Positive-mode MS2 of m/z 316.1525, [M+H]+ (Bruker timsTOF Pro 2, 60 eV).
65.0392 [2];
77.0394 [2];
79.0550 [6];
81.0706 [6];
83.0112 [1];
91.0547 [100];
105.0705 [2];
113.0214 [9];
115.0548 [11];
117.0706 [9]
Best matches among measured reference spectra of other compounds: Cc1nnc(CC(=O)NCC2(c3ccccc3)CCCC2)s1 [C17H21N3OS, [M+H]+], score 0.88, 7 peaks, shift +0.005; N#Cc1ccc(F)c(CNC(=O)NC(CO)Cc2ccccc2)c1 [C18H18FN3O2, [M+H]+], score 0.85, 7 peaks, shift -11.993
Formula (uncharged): C16H20F3NO2
Unsaturation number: 6
What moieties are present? amide, benzene ring, trifluoromethyl
What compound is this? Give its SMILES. O=C(COCC(F)(F)F)NCC1CCCC1c1ccccc1
